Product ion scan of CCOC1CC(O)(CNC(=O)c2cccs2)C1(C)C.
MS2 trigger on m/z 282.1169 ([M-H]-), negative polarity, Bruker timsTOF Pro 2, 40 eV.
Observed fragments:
30-100%: m/z 82.9963 [C4H3S-]
5-30%: m/z 152.0722 [C8H10NO2-], 137.0486 [C7H7NO2-], 124.0777 [C7H10NO-]
0-5%: m/z 198.1122 [C10H16NO3-], 167.0043 [C7H5NO2S-], 108.0817 [C7H10N-]
